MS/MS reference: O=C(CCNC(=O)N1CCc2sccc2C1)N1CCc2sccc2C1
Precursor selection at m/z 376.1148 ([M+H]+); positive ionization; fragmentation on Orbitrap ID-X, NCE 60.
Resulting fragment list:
Mass:
44.979 70.029 79.054 84.044 97.010 98.024 111.026 123.026 138.037 139.021 140.053 148.021 151.009 164.053 166.032 194.063
int:
3 5 4 3 6 3 69 100 5 3 75 9 3 14 99 18
ann:
- [C3H4NO+] - [C4H6NO+] [C5H5S+] [C4H4NO2+] [C6H7S+] [C7H7S+] [C7H8NS+] - [C7H10NS+] [C8H6NS+] [C7H5NOS+] [C9H10NS+] [C8H8NOS+] [C10H12NOS+]
